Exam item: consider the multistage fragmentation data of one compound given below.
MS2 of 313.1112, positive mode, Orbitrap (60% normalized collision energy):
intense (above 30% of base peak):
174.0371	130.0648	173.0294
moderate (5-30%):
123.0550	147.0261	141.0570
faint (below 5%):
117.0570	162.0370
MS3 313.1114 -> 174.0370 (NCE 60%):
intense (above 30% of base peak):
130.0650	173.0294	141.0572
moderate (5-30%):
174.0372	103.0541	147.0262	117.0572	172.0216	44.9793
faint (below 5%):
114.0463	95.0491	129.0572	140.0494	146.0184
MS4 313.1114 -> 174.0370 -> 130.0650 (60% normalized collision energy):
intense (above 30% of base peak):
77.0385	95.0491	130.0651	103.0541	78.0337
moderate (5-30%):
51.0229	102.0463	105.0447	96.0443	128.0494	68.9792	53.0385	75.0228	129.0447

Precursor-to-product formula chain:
C16H17N4OS+ -(C6H9N3O)-> C10H8NS+ -(CS)-> C9H8N+
Adduct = [M+H]+
Formula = C16H16N4OS
Smiles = Cc1cc(C(=O)NCc2cccnc2-c2ccsc2)n(C)n1
